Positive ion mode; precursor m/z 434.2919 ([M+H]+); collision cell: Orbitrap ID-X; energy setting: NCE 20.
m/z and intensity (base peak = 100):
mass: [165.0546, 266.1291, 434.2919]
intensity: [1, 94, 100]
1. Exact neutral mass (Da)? 433.2842
2. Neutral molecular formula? C26H35N5O
3. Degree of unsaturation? 12
4. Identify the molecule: 3-[3-(4-CYCLOHEXYLPIPERAZINE-1-CARBONYL)PIPERIDIN-1-YL]-6-PHENYLPYRIDAZINE
5. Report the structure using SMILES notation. O=C(C1CCCN(c2ccc(-c3ccccc3)nn2)C1)N1CCN(C2CCCCC2)CC1
